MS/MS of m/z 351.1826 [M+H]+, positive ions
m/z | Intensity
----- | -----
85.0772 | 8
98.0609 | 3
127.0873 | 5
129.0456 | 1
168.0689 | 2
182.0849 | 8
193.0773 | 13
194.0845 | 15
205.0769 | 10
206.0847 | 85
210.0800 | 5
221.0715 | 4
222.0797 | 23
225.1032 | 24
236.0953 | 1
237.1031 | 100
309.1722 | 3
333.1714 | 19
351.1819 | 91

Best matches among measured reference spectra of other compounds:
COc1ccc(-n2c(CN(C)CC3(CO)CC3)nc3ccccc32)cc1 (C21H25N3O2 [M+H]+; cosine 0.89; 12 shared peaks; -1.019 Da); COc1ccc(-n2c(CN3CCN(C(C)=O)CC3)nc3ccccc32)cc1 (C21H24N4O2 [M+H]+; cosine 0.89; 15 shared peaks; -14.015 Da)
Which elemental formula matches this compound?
C20H22N4O2
Major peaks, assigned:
237.1031 C15H13N2O+; 225.1032 C14H13N2O+; 206.0847 C14H10N2+
Which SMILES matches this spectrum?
COc1ccc(-n2c(CN3CCNC(=O)CC3)nc3ccccc32)cc1
Instrument:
Bruker timsTOF Pro 2
Collision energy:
20/40/60 eV combined
